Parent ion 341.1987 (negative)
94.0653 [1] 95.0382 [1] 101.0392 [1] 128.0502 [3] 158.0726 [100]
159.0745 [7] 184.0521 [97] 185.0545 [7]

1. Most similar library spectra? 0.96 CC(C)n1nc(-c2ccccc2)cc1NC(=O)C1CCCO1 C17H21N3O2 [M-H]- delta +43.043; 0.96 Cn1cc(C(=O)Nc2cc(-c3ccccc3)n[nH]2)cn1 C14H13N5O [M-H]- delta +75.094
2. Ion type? [M-H]-
3. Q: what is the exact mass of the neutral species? 342.2056
4. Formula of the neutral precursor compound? C19H26N4O2
5. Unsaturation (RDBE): 9
6. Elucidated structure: CC(C)n1nc(-c2ccccc2)cc1NC(=O)N(C)CC(O)C1CC1
7. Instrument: Bruker timsTOF Pro 2
8. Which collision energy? 60 eV
9. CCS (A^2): 192.9
